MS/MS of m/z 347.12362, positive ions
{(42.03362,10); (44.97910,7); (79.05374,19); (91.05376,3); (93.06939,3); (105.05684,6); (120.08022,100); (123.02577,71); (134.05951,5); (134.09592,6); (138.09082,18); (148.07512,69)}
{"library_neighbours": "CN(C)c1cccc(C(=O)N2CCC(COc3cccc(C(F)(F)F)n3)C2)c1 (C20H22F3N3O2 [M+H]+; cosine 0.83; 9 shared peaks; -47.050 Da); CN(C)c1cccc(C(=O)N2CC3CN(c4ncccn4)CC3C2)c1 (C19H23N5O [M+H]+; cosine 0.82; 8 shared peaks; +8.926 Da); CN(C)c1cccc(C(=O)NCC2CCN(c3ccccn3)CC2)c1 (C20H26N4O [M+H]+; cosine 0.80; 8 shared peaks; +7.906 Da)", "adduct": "[M+H]+", "neutral_mass": "346.1174", "candidate_formulas": "C10H21ClF2N6OS (+2.7 ppm), C18H22N2OS2 (-2.9 ppm), C18H14N6O2 (-4.3 ppm), C13H25F2O4PS (-4.6 ppm); 42 CHNOPSFCl formulas within 5 ppm", "formula": "C18H22N2OS2", "fragments": "148.07512 C9H10NO+, 123.02577 C7H7S+, 120.08022 C8H10N+", "smiles": "CN(C)c1cccc(C(=O)N2CCSC(c3cccs3)CC2)c1", "instrument": "Orbitrap ID-X", "collision_energy": "NCE 60"}
